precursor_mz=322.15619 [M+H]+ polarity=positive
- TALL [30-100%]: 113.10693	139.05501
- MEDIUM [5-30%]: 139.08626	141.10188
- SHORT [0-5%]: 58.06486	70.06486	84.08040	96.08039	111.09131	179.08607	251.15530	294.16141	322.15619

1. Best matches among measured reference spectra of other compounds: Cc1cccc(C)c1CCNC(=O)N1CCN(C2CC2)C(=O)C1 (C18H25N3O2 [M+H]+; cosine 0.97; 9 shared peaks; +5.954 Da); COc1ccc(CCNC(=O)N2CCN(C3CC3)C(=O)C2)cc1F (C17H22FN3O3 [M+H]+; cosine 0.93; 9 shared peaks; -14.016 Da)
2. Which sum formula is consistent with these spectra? C16H20FN3O3
3. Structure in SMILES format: COc1cc(F)cc(CNC(=O)N2CCN(C3CC3)C(=O)C2)c1
4. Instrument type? Orbitrap ID-X
5. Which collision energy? NCE 20
